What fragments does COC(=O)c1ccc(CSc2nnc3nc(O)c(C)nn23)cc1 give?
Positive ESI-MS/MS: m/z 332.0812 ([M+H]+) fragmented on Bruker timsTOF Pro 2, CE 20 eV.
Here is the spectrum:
**BIG PEAKS, 30-100%** 149.060 [C9H9O2+], 300.056 [C13H10N5O2S+], 332.082 [C14H14N5O3S+]
**MID-SIZE PEAKS, 5-30%** 259.029
**SMALL PEAKS, 0-5%** 121.065 [C8H9O+], 140.053, 149.006 [C8H5OS+], 267.076
Collision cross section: 169.2
